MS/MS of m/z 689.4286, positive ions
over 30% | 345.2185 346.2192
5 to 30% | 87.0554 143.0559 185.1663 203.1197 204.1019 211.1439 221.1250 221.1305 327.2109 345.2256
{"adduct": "[2M+H]+", "neutral_mass": "344.2100", "formula": "C20H28N2O3", "fragments": "345.2185 C20H29N2O3+; 211.1439 C11H19N2O2+; 204.1019 C12H14NO2+; 203.1197 C12H15N2O+; 87.0554 C3H7N2O+", "rdbe": "8", "groups": "amide, alcohol, benzene ring", "smiles": "O=C(CC1CCCCC1)NCCNC(=O)C1(O)Cc2ccccc2C1", "instrument": "Bruker timsTOF Pro 2", "collision_energy": "20/40/60 eV combined", "ccs": "288.9"}
